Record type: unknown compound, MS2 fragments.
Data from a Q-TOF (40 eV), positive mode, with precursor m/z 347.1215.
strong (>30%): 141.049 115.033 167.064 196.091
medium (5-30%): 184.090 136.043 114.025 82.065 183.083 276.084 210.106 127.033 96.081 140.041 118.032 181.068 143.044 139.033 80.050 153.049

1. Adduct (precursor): [M+H]+
2. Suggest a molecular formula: C13H22N4O3S2
3. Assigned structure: Cc1csc(N2CCN(CCS(=O)(=O)CCC(N)=O)CC2)n1
